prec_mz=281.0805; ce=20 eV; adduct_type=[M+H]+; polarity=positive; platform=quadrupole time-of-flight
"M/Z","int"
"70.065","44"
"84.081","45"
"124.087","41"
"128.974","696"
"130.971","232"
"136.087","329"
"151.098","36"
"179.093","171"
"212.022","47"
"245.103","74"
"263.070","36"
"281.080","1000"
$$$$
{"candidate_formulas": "C9H13F5O4 (-0.6 ppm), C12H13ClN4O2 (+1.9 ppm), C11H21O2PS2 (+4.2 ppm), C5H15F3N6S2 (-7.0 ppm), C13H8N6O2 (+8.4 ppm); 44 CHNOPSFCl formulas within 10 ppm", "formula": "C12H13ClN4O2", "precursor_ion": "C12H14ClN4O2+", "neutral_losses": "H2O (water) to 263.070, ClH (hydrogen chloride) to 245.103", "diagnostic_ions": "84.081 = tetrahydropyridinium (piperidine type)", "smiles": "O=C(c1ccoc1Cl)N1CCCCC1c1nc[nH]n1"}
